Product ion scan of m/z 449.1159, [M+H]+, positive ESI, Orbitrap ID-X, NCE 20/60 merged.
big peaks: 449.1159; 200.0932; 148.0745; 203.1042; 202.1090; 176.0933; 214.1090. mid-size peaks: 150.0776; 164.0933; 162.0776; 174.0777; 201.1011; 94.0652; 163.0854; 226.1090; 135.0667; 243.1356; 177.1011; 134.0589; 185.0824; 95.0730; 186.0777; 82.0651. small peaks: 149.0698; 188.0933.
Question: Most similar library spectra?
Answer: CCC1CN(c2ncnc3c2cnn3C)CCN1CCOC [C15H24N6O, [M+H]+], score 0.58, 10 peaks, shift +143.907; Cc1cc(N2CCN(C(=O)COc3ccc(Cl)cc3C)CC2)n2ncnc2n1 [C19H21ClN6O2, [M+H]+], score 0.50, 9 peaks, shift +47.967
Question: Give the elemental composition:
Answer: C19H21ClN6O3S
Question: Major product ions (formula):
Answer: 202.1090 C10H12N5+; 200.0932 C10H10N5+; 176.0933 C8H10N5+
Question: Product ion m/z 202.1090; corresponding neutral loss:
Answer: C9H10ClNO3S
Question: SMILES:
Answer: C1C2CN(S(=O)(=O)c3cc(Cl)ccc3OC)CC2CN1c1ncnc2c1ncn2C
